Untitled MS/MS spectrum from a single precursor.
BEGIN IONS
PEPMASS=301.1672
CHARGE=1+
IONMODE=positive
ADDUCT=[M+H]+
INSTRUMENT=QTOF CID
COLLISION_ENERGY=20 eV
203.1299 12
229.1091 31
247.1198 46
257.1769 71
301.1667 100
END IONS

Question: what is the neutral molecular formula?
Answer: C16H20N4O2
Question: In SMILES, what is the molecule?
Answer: O=C(OC1CCC1)N1CCC(c2nnc3ccccn23)CC1
Question: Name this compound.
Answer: cyclobutyl 4-{[1,2,4]triazolo[4,3-a]pyridin-3-yl}piperidine-1-carboxylate
